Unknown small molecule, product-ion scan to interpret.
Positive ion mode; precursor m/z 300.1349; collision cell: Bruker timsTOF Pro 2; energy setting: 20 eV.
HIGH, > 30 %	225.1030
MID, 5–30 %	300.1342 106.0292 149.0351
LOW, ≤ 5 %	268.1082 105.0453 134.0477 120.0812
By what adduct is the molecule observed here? [M+H]+. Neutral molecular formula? C16H17N3O3. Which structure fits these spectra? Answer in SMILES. CONC(=O)C(Cc1ccccc1)NC(=O)c1cccnc1.
